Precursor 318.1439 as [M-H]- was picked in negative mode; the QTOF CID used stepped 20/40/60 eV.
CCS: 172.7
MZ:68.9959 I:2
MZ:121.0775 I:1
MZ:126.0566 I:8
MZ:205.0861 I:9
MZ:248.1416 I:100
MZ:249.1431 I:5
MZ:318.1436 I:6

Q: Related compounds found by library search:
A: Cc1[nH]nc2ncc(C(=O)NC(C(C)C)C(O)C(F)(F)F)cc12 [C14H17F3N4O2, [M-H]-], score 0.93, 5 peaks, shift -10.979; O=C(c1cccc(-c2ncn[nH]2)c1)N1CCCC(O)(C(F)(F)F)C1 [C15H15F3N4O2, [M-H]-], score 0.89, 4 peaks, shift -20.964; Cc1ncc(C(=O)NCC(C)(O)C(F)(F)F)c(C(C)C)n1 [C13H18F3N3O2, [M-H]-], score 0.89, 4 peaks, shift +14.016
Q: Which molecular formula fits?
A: C14H20F3N3O2
Q: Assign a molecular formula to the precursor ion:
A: C14H19F3N3O2-
Q: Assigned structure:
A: CC(C)C(NC(=O)c1cc(C2CC2)n(C)n1)C(O)C(F)(F)F
